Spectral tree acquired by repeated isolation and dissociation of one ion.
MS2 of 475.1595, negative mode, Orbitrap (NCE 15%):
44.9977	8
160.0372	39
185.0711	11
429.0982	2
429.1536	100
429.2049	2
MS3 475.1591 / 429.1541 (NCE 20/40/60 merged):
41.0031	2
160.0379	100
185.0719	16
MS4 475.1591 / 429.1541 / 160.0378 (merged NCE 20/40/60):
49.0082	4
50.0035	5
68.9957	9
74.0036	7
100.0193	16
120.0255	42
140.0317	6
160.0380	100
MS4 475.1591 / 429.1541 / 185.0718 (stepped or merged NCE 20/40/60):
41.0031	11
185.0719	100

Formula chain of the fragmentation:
C23H22F3N4O4-, minus CH2O2 gives C22H20F3N4O2-, minus C15H15N3O2 gives C7H5F3N-
C23H22F3N4O4-, minus CH2O2 gives C22H20F3N4O2-, minus C11H11F3N2O gives C11H9N2O-
adduct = [M+HCOO]-
formula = C22H21F3N4O2
smiles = Cc1ccc(-c2ccc(=O)n(CCCNC(=O)Nc3cccc(C(F)(F)F)c3)n2)cc1
